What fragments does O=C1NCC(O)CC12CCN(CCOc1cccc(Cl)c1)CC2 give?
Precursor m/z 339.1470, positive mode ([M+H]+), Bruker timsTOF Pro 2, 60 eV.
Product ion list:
79.0542 14 C6H7+
80.0495 24 C5H6N+
81.0334 14 C5H5O+
81.0701 29 C6H9+
82.0648 12 C5H8N+
91.0543 21 C7H7+
93.0580 8 C6H7N+
94.0653 14 C6H8N+
110.0606 27 C6H8NO+
112.0762 9 C6H10NO+
118.0653 8 C8H8N+
120.0814 12 C8H10N+
124.1125 34 C8H14N+
128.0714 100 C6H10NO2+
132.0814 8 C9H10N+
139.0636 14
142.0867 8 C7H12NO2+
146.0972 13 C10H12N+
168.1020 11 C9H14NO2+
274.0999 12 C16H17ClNO+
